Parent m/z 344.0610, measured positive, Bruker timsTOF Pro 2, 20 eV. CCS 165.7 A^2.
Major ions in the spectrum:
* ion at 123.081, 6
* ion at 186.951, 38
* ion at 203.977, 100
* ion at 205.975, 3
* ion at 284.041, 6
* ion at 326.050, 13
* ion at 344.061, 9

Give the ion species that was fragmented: [M+H]+. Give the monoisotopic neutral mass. 343.0532. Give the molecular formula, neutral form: C13H18BrN3O3. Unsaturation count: 6. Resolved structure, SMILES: Cn1cc(Br)c(C(=O)NC2(CC(=O)O)CCCCC2)n1.
